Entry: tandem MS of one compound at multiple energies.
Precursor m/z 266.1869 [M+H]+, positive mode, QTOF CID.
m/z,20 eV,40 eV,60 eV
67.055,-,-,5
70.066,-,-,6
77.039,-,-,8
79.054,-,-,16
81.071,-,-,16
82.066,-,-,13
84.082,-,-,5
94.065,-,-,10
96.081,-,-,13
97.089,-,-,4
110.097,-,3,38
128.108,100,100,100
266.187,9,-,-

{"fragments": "128.108 C7H14NO+, 110.097 C7H12N+, 96.081 C6H10N+, 82.066 C5H8N+, 81.071 C6H9+, 79.054 C6H7+", "formula": "C14H23N3O2", "smiles": "OCC1CCCN(Cc2nc(C3CCCC3)no2)C1"}
